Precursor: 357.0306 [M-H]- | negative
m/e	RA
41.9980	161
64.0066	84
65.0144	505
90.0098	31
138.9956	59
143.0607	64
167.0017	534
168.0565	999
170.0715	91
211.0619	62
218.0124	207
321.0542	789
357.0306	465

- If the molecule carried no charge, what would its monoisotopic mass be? 358.0388
- Which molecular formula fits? C17H12Cl2N4O
- Assign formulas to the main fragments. 321.0542 C17H10ClN4O-; 211.0619 C11H7N4O-; 170.0715 C10H8N3-; 168.0565 C10H6N3-; 143.0607 C9H7N2-; 65.0144 C3HN2-; 64.0066 C3N2-; 41.9980 CNO-
- DBE: 13
- Structural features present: amide; benzene ring; pyrazole; aryl chloride
- Compound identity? 2,4-dichloro-N'-[(3-phenyl-1H-pyrazol-4-yl)methylene]benzohydrazide
- Canonical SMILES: O=C(NN=Cc1cn[nH]c1-c1ccccc1)c1ccc(Cl)cc1Cl
- Which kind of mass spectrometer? Orbitrap ID-X, MSn scans merged into one pseudo-MS2
- Which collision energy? merged NCE 20/30/40/60
